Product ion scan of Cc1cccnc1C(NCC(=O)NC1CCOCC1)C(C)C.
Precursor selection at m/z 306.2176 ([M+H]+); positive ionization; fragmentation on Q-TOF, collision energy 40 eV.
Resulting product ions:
148.1127:100
107.0733:13
106.0655:12
118.0660:7
133.0889:6
132.0814:4
177.1395:3
120.0813:2
